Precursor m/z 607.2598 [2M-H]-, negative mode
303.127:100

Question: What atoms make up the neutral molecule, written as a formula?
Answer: C15H17FN4O2
Question: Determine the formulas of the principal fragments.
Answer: 303.127 C15H16FN4O2-
Question: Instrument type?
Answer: Bruker timsTOF Pro 2
Question: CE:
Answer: 20 eV
Question: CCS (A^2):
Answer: 234.7
